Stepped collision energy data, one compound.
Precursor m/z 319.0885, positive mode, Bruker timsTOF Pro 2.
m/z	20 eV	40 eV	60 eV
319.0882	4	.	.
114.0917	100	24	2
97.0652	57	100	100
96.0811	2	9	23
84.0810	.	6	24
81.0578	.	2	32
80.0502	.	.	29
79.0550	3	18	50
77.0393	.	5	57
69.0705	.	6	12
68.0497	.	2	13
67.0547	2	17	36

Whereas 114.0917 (C6H12NO+) is the most intense fragment under gentle conditions, 97.0652 (C6H9O+) prevails under harsh ones.
- Adduct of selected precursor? [M+H]+
- Write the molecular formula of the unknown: C13H19ClN2O3S
- Which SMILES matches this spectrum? Cc1ccc(Cl)c(S(=O)(=O)NC2(CN)CCOCC2)c1
